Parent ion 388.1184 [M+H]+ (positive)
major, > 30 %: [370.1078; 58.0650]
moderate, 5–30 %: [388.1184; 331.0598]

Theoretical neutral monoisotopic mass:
387.1098
Which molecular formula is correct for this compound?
C18H18ClN5O3
Precursor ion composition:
C18H19ClN5O3+
Connectivity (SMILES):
C(C)(CO)NC(=O)c1cc(-c2ccc(Cl)cc2)nn(-c2cnn(C)c2)c1=O
MS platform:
Orbitrap ID-X
Collision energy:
NCE 15%
